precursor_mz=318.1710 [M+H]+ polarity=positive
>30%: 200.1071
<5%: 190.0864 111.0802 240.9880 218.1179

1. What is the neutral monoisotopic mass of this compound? 317.1627
2. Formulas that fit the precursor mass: C10H25ClFN5O3 (+2.3 ppm), C18H23NO4 (+3.2 ppm), C8H21F2N7O4 (+4.5 ppm); 14 CHNOPSFCl formulas within 5 ppm
3. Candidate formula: C18H23NO4
4. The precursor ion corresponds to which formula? C18H24NO4+
5. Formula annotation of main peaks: 200.1071 C13H14NO+
6. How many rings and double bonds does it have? 8
7. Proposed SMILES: CCCN1C(=O)C(O)(C2COC(C)(C)CC2=O)c2ccccc21
8. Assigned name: 3-(6,6-dimethyl-4-oxotetrahydro-2H-pyran-3-yl)-3-hydroxy-1-propyl-1,3-dihydro-2H-indol-2-one
9. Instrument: Orbitrap ID-X
10. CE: 15% (normalized)
